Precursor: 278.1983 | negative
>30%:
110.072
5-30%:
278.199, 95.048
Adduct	[M-H]-
Neutral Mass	279.2059
Formula	C14H25N5O
Groups	tertiary amine, urea, pyrrolidine, pyrazole
Smiles	CCC(CNC(=O)Nc1cc(C)nn1C)N1CCCC1
Instrument	Bruker timsTOF Pro 2
Collision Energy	20 eV
Ccs	176.5
